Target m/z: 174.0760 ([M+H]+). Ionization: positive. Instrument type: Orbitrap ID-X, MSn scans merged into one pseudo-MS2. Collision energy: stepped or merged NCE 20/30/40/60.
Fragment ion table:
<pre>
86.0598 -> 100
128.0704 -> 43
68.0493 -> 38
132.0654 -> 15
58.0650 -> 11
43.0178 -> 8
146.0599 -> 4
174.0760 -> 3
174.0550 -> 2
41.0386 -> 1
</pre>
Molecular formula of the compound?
C7H11NO4
Annotated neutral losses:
C2H2O (ketene) to 132.0654; CH2O2 (formic acid (or H2O + CO)) to 128.0704
In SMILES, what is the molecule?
CC(=O)N1CC(O)CC1C(=O)O
